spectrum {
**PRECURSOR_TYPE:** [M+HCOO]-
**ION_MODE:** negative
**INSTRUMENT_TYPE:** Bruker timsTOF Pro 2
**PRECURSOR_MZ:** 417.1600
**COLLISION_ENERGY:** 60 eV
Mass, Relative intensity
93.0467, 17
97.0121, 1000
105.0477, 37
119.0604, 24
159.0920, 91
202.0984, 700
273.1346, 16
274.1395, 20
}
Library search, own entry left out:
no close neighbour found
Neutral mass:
372.1620
Possible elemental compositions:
C19H24N4O2S (-0.5 ppm), C20H30Cl2O2 (-1.3 ppm), C11H22F6N4O3 (+5.9 ppm), C15H26F2O8 (+6.0 ppm); 82 CHNOPSFCl formulas within 10 ppm
What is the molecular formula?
C19H24N4O2S
Determine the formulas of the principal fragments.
202.0984 C11H12N3O-, 159.0920 C10H11N2-, 97.0121 C5H5S-
Write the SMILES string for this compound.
C1CN(c2ccc(C(=O)NCC)cn2)CCC1NC(=O)c1ccc(C)s1
